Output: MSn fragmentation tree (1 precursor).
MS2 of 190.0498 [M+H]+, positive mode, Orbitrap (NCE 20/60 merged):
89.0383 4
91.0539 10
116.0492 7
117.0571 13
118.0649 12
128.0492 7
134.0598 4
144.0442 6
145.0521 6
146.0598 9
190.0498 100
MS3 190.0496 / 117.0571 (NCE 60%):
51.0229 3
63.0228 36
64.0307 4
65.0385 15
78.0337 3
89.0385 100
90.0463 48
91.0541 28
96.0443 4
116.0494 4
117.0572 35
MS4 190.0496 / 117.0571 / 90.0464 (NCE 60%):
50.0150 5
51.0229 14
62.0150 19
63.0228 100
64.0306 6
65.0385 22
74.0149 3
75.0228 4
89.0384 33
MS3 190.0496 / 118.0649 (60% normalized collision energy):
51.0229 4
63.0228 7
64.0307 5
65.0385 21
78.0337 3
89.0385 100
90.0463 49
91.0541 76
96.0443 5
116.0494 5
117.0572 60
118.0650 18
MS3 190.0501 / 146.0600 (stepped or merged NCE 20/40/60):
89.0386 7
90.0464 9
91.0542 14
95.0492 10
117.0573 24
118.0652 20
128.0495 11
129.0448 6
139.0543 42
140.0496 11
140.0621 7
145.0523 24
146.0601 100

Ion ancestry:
C10H8NO3+, minus C2HO3 gives C8H7N+, minus CHN gives C7H6+
C10H8NO3+, minus C2O3 gives C8H8N+
C10H8NO3+, minus CO2 gives C9H8NO+
FORMULA: C10H7NO3
CLASS: Organoheterocyclic compounds > Quinolines and derivatives > Quinoline carboxylic acids
SMILES: O=C(O)c1ccc(O)c2ncccc12
